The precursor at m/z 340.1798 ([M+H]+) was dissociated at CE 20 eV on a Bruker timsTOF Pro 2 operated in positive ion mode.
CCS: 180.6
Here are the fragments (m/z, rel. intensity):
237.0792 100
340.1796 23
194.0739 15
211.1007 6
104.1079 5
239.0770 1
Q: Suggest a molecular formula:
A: C17H26ClN3O2
Q: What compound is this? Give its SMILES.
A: c1ccc(Cl)c(N2CCCC(NC(=O)NC(C)C(C)CO)C2)c1
